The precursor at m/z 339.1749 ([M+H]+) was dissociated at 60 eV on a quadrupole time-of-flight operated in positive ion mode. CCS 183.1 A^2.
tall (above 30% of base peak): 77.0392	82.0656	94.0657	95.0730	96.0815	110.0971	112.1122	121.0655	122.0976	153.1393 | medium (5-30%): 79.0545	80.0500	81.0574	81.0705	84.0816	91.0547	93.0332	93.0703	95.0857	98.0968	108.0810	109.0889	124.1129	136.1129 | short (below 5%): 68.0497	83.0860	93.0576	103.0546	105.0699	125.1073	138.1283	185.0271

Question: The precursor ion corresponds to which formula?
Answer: C17H27N2O3S+
Question: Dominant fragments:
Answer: 122.0976 C8H12N+, 121.0655 C8H9O+, 112.1122 C7H14N+, 110.0971 C7H12N+, 96.0815 C6H10N+, 95.0730 C6H9N+, 94.0657 C6H8N+, 82.0656 C5H8N+
Question: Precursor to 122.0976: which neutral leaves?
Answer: C9H15NO3S
Question: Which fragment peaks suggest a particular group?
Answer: 77.0392 = phenyl
Question: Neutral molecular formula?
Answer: C17H26N2O3S
Question: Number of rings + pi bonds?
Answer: 6
Question: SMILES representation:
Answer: CCOc1cccc(S(=O)(=O)N2CCC3(CCCN(C)C3)C2)c1
